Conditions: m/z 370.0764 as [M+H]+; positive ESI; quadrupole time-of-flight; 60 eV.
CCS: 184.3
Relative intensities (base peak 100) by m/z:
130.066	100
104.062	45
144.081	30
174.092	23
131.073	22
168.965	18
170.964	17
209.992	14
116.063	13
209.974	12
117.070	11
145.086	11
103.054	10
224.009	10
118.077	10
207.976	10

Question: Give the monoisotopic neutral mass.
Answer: 369.0688
Question: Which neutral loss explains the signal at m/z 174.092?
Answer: C4H9BrN2O2
Question: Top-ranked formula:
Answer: C15H20BrN3O3
Question: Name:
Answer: 1-{3-[2-(3-bromophenyl)morpholin-4-yl]propanoyl}-3-methylurea
Question: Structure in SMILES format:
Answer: CNC(=O)NC(=O)CCN1CCOC(c2cccc(Br)c2)C1
